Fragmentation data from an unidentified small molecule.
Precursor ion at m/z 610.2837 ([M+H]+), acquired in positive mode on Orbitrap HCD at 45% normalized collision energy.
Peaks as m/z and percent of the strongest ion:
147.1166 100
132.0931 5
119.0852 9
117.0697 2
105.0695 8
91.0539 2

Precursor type [M+H]+; M(neutral) = 610.2837 - 1.0073 = 609.2764 Da.
Accurate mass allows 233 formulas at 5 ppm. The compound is C35H39N5O3S (-1.5 ppm, 19 rings plus double bonds).
The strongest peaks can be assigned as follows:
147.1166 C11H15+, loss of C24H25N5O3S
132.0931 C10H12+, loss of C25H28N5O3S
119.0852 C9H11+, loss of C26H29N5O3S
105.0695 C8H9+, loss of C27H31N5O3S
Annotated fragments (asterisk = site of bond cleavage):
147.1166 *Cc1ccc(C(C)(C)C)cc1
132.0931 *c1ccc(C(C)(C)C)cc1
105.0695 *CCc1ccc(*)cc1
Formula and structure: C35H39N5O3S; CCn1c(CCCc2ccc(-c3ccc(NS(=O)(=O)c4ccccc4)cn3)cc2)nn(Cc2ccc(C(C)(C)C)cc2)c1=O
